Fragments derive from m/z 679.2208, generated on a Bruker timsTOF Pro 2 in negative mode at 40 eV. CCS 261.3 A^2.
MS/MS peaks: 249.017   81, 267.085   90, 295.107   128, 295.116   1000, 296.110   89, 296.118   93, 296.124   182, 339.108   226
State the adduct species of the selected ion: [2M-H]-. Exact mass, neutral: 340.1147. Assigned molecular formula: C15H15F3N4O2. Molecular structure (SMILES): CC(C)c1nc(C=Cc2cc(C(F)(F)F)nn2C)ncc1C(=O)O. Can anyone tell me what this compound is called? 2-{2-[1-methyl-3-(trifluoromethyl)-1H-pyrazol-5-yl]ethenyl}-4-(propan-2-yl)pyrimidine-5-carboxylic acid.
